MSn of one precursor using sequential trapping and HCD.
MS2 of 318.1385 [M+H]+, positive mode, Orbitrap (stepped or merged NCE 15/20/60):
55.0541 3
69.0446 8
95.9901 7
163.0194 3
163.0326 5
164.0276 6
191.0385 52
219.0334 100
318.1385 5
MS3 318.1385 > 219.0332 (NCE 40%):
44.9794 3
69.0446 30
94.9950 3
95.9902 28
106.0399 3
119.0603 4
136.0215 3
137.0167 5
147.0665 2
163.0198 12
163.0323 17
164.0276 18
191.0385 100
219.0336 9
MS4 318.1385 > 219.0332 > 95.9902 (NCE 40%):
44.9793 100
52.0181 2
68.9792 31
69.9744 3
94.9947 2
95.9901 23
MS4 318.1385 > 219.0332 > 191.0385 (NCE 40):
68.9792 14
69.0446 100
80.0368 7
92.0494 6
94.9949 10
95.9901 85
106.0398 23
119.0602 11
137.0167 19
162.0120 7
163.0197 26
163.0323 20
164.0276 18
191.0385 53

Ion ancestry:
C15H20N5OS+ -(C6H13N)-> C9H7N4OS+ -(C5H5N3O)-> C4H2NS+
C15H20N5OS+ -(C6H13N)-> C9H7N4OS+ -(CO)-> C8H7N4S+
- So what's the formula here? C15H19N5OS
- Identify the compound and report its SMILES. O=C(CSc1ccc(-n2cccn2)nn1)NC1CCCCC1
